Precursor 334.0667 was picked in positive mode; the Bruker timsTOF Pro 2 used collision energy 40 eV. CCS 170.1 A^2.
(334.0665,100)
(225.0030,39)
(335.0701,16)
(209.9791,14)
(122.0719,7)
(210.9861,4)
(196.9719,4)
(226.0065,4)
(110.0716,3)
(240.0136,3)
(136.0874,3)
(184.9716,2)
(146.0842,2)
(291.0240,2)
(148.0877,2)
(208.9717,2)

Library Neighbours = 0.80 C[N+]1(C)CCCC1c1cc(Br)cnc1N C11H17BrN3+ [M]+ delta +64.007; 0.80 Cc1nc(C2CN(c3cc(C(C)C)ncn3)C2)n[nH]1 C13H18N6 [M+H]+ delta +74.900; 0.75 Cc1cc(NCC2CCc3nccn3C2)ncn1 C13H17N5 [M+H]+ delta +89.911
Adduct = [M+H]+
Formula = C14H16BrN5
Rdbe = 9
Name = 4-[3-(5-bromopyrimidin-2-yl)piperidin-1-yl]-6-methylpyrimidine
Smiles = Cc1cc(N2CCCC(c3ncc(Br)cn3)C2)ncn1
